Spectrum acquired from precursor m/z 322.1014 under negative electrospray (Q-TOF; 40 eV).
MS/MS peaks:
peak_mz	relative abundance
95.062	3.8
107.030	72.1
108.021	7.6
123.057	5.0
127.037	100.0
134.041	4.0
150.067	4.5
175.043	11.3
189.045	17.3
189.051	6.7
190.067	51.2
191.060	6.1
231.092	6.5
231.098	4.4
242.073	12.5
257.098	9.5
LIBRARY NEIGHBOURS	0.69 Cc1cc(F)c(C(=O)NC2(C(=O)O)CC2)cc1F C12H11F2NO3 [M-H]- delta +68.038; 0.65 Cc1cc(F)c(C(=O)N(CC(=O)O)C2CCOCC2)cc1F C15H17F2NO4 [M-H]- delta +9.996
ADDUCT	[M-H]-
CANDIDATE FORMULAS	C10H21N5O3S2 (+0.3 ppm), C15H15F2N3O3 (+1.6 ppm), C10H19ClFN7S (-2.6 ppm), C12H19ClF5NO (+3.5 ppm), C15H15F6N (-6.8 ppm); 56 CHNOPSFCl formulas within 10 ppm
FORMULA	C15H15F2N3O3
PRECURSOR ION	C15H14F2N3O3-
FRAGMENTS	242.073 C13H9FN3O-; 150.067 C7H8N3O-; 127.037 C7H5F2-; 108.021 C4H2N3O-; 107.030 C7H4F-
SMILES	Cc1cc(F)c(C(=O)Nc2cnn(C(C)(C)C(=O)O)c2)cc1F
